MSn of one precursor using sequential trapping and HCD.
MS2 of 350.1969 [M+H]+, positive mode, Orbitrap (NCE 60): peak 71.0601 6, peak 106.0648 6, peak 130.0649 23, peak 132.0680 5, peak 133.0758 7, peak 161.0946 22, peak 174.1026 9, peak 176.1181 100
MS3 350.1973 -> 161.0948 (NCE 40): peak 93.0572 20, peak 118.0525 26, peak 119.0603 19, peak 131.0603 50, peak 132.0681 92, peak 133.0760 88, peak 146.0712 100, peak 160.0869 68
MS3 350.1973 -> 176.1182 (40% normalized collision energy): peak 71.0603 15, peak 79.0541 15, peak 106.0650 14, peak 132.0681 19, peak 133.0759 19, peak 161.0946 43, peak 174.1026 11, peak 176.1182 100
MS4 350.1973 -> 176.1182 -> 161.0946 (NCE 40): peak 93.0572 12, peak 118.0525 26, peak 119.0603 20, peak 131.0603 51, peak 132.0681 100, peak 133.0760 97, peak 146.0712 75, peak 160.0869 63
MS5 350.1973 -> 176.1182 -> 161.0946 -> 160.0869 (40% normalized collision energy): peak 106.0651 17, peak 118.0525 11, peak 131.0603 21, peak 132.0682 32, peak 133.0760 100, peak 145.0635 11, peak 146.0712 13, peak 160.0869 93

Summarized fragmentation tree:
C20H24N5O+ -(C11H13N2O)-> C9H11N3+
C20H24N5O+ -(C10H10N2O)-> C10H14N3+ -(CH3)-> C9H11N3+ -(H)-> C9H10N3+
Q: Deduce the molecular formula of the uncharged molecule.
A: C20H23N5O
Q: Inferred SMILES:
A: CN(C)c1ncc2c(n1)CCC(NC(=O)Cn1ccc3ccccc31)C2
